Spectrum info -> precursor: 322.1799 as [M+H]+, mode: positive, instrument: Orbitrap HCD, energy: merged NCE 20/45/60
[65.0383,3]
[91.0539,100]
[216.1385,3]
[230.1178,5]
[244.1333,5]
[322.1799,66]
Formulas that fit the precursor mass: C11H21F2N7O2 (+0.4 ppm), C21H23NO2 (-0.8 ppm), C16H24ClN5 (+1.9 ppm), C16H23F4NO (+3.3 ppm); 14 CHNOPSFCl formulas within 5 ppm. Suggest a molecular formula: C21H23NO2. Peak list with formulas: 244.1333 C15H18NO2+, 230.1178 C14H16NO2+, 91.0539 C7H7+. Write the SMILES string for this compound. COc1ccc2c(c1)C(=O)N(Cc1ccccc1)C1CCCCC21.
